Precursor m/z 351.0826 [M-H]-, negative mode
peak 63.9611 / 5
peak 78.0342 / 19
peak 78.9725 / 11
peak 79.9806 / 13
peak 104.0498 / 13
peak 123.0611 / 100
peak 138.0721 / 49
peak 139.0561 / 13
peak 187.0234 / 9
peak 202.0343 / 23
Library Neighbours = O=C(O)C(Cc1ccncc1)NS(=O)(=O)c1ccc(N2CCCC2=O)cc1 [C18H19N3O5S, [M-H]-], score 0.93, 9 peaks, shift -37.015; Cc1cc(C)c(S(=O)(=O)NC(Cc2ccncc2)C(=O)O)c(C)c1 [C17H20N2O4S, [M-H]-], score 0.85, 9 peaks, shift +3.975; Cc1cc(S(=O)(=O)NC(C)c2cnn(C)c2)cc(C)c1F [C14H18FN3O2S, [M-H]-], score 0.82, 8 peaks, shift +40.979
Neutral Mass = 352.0893
Formula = C16H17FN2O4S
Smiles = Cc1cc(S(=O)(=O)NC(Cc2ccncc2)C(=O)O)cc(C)c1F
Instrument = Bruker timsTOF Pro 2
Collision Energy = 60 eV
Ccs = 180.6
